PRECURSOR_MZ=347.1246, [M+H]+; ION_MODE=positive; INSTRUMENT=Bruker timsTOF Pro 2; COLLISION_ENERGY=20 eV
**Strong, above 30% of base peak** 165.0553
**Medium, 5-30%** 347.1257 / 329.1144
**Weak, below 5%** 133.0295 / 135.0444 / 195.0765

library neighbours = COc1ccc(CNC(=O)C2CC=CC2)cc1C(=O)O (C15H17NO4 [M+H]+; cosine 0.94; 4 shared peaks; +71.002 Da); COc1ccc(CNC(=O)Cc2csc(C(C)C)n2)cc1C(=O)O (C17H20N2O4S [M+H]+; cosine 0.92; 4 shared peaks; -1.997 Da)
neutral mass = 346.1165
candidate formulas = C10H24ClN4O5P (+0.1 ppm), C10H24ClFN6S2 (-0.9 ppm), C17H18N2O6 (+2.4 ppm), C20H23ClOS (+4.4 ppm); 87 CHNOPSFCl formulas within 10 ppm
formula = C17H18N2O6
smiles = c1cc(OC)c(C(=O)O)cc1CNC(=O)c1ncoc1C1CCCO1
